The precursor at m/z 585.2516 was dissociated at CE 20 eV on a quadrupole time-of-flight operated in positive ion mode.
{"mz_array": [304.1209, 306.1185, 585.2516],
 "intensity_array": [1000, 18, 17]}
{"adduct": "[2M+Na]+", "formula": "C12H19N5OS", "rdbe": "6"}
